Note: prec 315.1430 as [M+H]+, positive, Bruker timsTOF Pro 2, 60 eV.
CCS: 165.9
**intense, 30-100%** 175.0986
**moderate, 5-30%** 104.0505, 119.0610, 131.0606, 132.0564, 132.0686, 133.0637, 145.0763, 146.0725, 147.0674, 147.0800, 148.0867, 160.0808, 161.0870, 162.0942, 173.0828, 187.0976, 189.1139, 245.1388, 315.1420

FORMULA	C14H17F3N4O
SMILES	Cc1nn(C)c2nccc(N3CCC(O)(C(F)(F)F)CC3)c12
